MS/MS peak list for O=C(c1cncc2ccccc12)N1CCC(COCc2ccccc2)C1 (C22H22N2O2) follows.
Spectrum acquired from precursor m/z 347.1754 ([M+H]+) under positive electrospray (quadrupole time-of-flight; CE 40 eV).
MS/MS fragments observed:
[91.055; 1000 | 156.045; 264 | 158.061; 142 | 128.050; 120 | 347.176; 74 | 185.072; 65 | 130.066; 53 | 255.113; 25]
CCS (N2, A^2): 180.1
